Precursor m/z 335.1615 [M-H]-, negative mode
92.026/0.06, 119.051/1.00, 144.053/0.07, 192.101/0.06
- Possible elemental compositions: C17H24N2O5 (+0.8 ppm), C14H25FN2O6 (-2.6 ppm), C12H24F4N2O4 (+4.6 ppm), C15H23F3N2O3 (+8.0 ppm), C17H25ClN4O (-8.7 ppm); 40 CHNOPSFCl formulas within 10 ppm
- Suggest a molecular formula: C17H24N2O5
- Annotate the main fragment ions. 144.053 C5H8N2O3-, 119.051 C8H7O-, 92.026 C6H4O-
- Best-matching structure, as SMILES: CCOc1ccc(CC(CNC(=O)C2COCCO2)C(N)=O)cc1
- Which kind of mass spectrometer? Bruker timsTOF Pro 2
- Energy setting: 60 eV
- Collision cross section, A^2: 188.9
